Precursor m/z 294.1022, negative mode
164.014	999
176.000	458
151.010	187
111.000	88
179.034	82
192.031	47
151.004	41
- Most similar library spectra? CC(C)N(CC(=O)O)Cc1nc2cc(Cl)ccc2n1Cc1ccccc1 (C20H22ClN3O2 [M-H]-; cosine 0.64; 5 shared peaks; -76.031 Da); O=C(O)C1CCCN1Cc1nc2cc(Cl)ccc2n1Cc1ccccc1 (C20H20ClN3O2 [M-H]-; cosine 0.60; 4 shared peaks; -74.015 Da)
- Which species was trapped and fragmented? [M-H]-
- Candidate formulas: C14H18ClN3O2 (+2.4 ppm), C9H19Cl2N7 (+5.3 ppm), C12H22FNO2S2 (+6.4 ppm), C8H18F4N3O2P (+7.5 ppm), C7H12F3N9O (-7.5 ppm); 31 CHNOPSFCl formulas within 10 ppm
- Based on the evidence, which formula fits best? C14H18ClN3O2
- Identify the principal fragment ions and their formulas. 192.031 C9H7ClN3-
- Functional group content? carboxylic acid; tertiary amine; benzene ring; imidazole; aryl chloride
- Structure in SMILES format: CCCN(CC(=O)O)Cc1nc2cc(Cl)ccc2n1C
- Instrument: Bruker timsTOF Pro 2
- Energy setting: 60 eV
- CCS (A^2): 172.7
